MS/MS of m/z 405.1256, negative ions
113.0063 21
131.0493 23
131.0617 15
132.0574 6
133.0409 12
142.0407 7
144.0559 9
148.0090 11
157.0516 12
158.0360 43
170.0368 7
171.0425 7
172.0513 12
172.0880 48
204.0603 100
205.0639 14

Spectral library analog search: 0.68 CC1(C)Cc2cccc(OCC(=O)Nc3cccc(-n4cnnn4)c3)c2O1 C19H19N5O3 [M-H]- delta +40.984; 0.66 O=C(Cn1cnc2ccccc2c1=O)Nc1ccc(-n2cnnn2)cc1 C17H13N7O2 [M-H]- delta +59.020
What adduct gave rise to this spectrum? [M-H]-
Neutral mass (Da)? 406.1324
Candidate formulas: C19H18N8OS (+1.1 ppm), C18H20ClFN6O2 (+2.1 ppm), C18H28ClO6P (+4.1 ppm), C23H28Cl2S (+9.8 ppm); 175 CHNOPSFCl formulas within 10 ppm
Which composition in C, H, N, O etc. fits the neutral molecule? C19H18N8OS
Which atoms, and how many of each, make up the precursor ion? C19H17N8OS-
Substructure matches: amide; thioether; benzene ring
Assigned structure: Cc1ccc(-n2c(C)nnc2SCC(=O)Nc2ccc(-n3cnnn3)cc2)cc1
Instrument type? Bruker timsTOF Pro 2
CE: 40 eV
CCS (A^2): 196.8
